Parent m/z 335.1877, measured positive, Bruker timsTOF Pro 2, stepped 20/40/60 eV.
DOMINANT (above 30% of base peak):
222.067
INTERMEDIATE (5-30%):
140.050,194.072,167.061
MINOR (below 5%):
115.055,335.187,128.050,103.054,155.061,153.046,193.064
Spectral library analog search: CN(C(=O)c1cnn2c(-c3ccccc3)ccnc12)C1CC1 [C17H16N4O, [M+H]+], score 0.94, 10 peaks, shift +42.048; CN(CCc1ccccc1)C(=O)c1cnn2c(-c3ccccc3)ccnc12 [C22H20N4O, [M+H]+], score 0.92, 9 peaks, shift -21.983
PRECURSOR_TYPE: [M+H]+
Formulas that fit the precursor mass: C20H22N4O (+3.2 ppm), C12H23F5N4O (+3.7 ppm), C14H24F2N4O3 (-3.7 ppm), C19H26O5 (+7.2 ppm); 30 CHNOPSFCl formulas within 10 ppm
Suggest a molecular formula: C20H22N4O
Structural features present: amide; benzene ring; pyrazole; pyrimidine
Annotation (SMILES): CC(C)N(C(=O)c1cnn2c(-c3ccccc3)ccnc12)C1CCC1
